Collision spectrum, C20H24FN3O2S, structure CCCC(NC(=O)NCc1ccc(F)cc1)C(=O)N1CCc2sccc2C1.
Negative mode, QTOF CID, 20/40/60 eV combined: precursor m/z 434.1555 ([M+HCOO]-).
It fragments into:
≤ 5 %: 206.049
5–30 %: 237.106	388.151
> 30 %: 249.105
Ion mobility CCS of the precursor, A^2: 200.9
